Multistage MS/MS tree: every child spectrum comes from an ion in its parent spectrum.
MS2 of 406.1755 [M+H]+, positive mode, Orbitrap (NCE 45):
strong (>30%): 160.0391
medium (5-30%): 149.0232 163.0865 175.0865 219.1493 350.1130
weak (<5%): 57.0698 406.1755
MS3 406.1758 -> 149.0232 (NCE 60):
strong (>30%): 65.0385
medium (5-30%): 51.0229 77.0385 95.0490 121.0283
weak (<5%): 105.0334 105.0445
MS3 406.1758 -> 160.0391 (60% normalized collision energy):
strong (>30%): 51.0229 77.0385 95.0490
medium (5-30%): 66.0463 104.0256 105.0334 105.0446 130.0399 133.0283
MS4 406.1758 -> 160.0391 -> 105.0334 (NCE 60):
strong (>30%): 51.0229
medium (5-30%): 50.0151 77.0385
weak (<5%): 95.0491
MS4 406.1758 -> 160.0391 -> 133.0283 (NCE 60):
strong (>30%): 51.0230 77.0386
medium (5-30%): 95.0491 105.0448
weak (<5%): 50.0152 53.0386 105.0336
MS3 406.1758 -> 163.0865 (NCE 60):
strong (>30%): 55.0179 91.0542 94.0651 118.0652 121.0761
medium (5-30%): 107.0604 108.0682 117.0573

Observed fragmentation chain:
C23H24N3O4+ -(C14H18N2O2)-> C9H6NO2+ -(C2HNO)-> C7H5O+
C23H24N3O4+ -(C14H18N2O2)-> C9H6NO2+ -(CHN)-> C8H5O2+
C23H24N3O4+ -(C14H13NO3)-> C9H11N2O+
1. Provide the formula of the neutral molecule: C23H23N3O4
2. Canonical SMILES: CC(C)CN1C(=O)CCc2cc(NC(=O)CN3C(=O)c4ccccc4C3=O)ccc21
